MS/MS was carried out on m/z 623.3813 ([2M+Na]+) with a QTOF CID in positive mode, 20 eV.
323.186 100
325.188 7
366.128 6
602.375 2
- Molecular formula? C17H24N4O
- From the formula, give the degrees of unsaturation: 8
